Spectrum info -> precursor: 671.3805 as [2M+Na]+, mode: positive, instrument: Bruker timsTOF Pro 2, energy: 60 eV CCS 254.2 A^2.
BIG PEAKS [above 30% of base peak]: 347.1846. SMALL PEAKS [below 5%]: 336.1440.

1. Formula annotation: C19H24N4O
2. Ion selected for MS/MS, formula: C38H48N8NaO2+
3. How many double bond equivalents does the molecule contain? 10
